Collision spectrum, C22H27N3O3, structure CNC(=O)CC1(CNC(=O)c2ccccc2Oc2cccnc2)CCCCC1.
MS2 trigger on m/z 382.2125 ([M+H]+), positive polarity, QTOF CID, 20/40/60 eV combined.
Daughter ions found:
* 115.055  6
* 142.066  4 C10H8N+
* 170.061  8 C11H8NO+
* 198.056  100 C12H8NO2+
* 351.171  6 C21H23N2O3+
* 382.214  20 C22H28N3O3+
Ion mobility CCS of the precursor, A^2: 192.9
